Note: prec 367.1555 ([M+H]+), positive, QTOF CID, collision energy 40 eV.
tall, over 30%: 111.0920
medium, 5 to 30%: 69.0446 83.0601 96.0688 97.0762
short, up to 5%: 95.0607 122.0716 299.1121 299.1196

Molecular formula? C15H22N6O3S. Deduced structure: CCN1CCN(S(=O)(=O)c2cc(C(N)=O)n(C)c2)CC1c1ncc[nH]1.
